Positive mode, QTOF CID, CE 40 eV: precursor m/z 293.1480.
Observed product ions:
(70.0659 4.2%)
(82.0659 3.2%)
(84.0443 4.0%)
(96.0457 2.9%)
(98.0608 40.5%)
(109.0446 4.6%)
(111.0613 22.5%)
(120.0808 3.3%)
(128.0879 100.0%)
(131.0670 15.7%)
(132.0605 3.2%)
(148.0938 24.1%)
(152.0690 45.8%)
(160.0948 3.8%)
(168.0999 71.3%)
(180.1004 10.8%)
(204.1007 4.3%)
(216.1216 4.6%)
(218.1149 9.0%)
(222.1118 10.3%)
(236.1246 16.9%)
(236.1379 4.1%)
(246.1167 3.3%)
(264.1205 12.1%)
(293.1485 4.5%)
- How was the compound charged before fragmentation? [M+H]+
- Calc. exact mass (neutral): 292.1399
- Determine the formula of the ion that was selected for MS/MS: C13H20F3N2O2+
- Lost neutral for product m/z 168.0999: C6H7NO2
- Molecular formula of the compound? C13H19F3N2O2
- Detected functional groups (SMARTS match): amide, lactam, pyrrolidine, trifluoromethyl
- Top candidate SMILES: CC1(C)C(C(F)(F)F)CCN1C(=O)C1CCC(=O)NC1
- Identified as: 5-[2,2-dimethyl-3-(trifluoromethyl)pyrrolidine-1-carbonyl]piperidin-2-one
